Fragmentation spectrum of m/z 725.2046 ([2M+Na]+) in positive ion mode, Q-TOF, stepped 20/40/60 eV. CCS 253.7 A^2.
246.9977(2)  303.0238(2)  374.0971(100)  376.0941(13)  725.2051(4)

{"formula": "C16H21N3O2S2", "precursor_ion": "C32H42N6NaO4S4+", "smiles": "Cc1sc2nc(CSC(C)C(=O)N3CCCC3)[nH]c(=O)c2c1C"}
